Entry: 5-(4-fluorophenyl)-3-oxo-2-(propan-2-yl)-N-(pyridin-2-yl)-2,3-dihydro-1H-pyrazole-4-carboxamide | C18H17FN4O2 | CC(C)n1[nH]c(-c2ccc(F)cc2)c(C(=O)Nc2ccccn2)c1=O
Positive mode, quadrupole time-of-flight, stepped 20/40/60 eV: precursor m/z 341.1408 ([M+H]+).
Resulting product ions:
341.141/29%
265.099/4%
247.088/36%
205.042/100%
162.036/12%
137.052/14%
134.041/11%
110.041/4%
107.030/2%
95.061/22%
95.030/4%
